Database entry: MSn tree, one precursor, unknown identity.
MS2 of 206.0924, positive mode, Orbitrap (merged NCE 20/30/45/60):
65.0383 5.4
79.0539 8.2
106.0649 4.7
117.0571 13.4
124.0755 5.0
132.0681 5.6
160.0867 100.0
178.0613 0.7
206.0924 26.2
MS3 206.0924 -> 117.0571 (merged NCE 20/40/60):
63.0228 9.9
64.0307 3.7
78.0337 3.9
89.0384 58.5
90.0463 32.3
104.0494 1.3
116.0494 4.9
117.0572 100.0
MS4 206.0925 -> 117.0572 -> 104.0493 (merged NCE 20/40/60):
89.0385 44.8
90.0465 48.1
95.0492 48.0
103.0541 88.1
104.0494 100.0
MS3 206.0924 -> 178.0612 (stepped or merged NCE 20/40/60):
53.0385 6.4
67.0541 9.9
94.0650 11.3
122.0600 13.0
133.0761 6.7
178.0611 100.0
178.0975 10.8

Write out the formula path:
C10H12N3O2+ -(C2H4)-> C8H8N3O2+
{"adduct": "[M+H]+", "formula": "C10H11N3O2", "smiles": "Cc1cnc2c(c1)c(C)nn2CC(=O)O"}
